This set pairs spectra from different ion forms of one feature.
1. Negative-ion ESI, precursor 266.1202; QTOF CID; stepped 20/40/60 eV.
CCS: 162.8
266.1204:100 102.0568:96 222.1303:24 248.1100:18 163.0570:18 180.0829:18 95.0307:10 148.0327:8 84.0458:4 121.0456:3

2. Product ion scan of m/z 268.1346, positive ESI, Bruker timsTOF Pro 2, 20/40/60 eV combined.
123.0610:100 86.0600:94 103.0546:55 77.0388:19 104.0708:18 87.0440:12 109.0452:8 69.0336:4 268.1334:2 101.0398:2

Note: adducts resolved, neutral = 267.1275 from 266.1202 as [M-H]-, 267.1273 from 268.1346 as [M+H]+.
Formula: C14H18FNO3
Fragments: from the [M-H]- precursor, 248.1100 C14H15FNO2-, 222.1303 C13H17FNO-, 180.0829 C10H11FNO-, 163.0570 C10H8FO-, 102.0568 C4H8NO2-
Smiles: CC(CC(=O)NCCCC(=O)O)c1ccc(F)cc1
